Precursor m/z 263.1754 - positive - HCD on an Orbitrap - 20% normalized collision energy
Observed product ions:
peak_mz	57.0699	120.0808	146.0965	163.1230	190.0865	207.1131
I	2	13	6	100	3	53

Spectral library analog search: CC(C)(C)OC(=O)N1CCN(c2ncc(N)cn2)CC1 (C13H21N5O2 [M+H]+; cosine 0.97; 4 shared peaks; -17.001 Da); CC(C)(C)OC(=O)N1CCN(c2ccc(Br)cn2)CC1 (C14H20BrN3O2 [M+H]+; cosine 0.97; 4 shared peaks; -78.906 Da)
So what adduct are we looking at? [M+H]+
Formula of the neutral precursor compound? C15H22N2O2
What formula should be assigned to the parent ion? C15H23N2O2+
Top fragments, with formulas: 207.1131 C11H15N2O2+; 163.1230 C10H15N2+; 120.0808 C8H10N+
Which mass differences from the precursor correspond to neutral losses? C4H8 (butene) to 207.1131; C5H8O2 (a Boc group, as isobutene + CO2) to 163.1230
Propose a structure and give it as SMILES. O(C(=O)N1CCNCC1c1ccccc1)C(C)(C)C
